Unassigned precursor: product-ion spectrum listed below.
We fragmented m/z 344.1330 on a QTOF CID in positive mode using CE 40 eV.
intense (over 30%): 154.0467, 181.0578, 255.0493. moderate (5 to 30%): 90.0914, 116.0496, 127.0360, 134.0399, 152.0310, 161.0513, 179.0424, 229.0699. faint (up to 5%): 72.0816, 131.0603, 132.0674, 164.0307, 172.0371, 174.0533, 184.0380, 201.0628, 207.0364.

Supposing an [M+H]+ ion, M works out to 344.1330 - 1.0073 = 343.1257 Da.
There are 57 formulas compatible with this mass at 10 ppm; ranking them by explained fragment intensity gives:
C14H16F3N5O2 +0.3 ppm, 100%
C17H15F2N5O +3.7 ppm, 100%
C15H20F2N3O2P -1.2 ppm, 99%
The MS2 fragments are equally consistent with C14H16F3N5O2 and with C17H15F2N5O; C14H16F3N5O2 is the formula (+0.3 ppm, RDBE 8).
With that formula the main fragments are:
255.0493 C10H6F3N4O+, loss of C4H11NO
229.0699 C9H8F3N4+, loss of C5H9NO2
90.0914 C4H12NO+, loss of C10H5F3N4O
Rough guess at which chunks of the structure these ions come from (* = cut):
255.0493 *C(=O)Nc1cn(-c2ccccc2C(F)(F)F)nn1
229.0699 *Nc1cn(-c2ccccc2C(F)(F)F)nn1
90.0914 *NC(CC)CO
In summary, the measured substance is CCC(CO)NC(=O)Nc1cn(-c2ccccc2C(F)(F)F)nn1, of composition C14H16F3N5O2.
Isomeric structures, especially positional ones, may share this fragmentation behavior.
